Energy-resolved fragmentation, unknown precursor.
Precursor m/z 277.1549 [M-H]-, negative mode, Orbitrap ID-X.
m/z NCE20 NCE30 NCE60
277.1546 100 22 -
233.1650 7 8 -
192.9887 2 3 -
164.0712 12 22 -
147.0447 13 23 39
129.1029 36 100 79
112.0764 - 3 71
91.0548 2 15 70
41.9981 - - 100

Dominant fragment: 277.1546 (C15H21N2O3-) at low energy, 41.9981 (CNO-) at high energy.
FORMULA	C15H22N2O3
CLASS	Organic acids and derivatives > Carboxylic acids and derivatives > Amino acids, peptides, and analogues
NAME	H-leu-phe-oh
SMILES	CC(C)CC(N)C(=O)NC(Cc1ccccc1)C(=O)O
